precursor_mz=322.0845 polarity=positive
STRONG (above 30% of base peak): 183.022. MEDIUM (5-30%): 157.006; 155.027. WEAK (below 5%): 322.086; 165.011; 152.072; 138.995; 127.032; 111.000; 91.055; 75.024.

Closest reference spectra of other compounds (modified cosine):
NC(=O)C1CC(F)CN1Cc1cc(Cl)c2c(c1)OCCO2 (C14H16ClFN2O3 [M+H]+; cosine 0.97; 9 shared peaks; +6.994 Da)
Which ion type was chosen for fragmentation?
[M+H]+
Which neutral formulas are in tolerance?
C16H16ClNO4 (+1.4 ppm), C10H16F4NO4P (+6.0 ppm), C17H14F3NS (-8.4 ppm); 74 CHNOPSFCl formulas within 10 ppm
Give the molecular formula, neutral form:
C16H16ClNO4
Annotate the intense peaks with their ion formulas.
183.022 C9H8ClO2+, 157.006 C7H6ClO2+, 155.027 C8H8ClO+
Which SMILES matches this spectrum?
O=C1CC2(CCC2)C(=O)N1Cc1cc2c(cc1Cl)OCCO2
Instrument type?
Bruker timsTOF Pro 2
Energy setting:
20/40/60 eV combined
Collision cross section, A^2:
168.6
